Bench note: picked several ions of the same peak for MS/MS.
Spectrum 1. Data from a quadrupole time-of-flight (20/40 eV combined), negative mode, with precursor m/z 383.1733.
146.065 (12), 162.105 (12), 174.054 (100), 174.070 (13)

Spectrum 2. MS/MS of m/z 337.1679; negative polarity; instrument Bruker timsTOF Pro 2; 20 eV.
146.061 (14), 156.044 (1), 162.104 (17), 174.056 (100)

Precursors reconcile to 338.1751 from 383.1733 as [M+HCOO]-, 338.1752 from 337.1679 as [M-H]-.
Q: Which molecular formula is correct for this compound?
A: C19H22N4O2
Q: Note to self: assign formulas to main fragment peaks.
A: from the [M-H]- precursor, 174.056 C10H8NO2-; 162.104 C9H12N3-; 146.061 C9H8NO-
Q: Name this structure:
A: 3-[(1R,2S)-2-hydroxy-2,3-dihydro-1H-inden-1-yl]-1-[2-(pyrrolidin-1-yl)pyridin-3-yl]urea
Q: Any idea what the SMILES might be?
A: c1(NC(=O)NC2c3ccccc3CC2O)cccnc1N1CCCC1
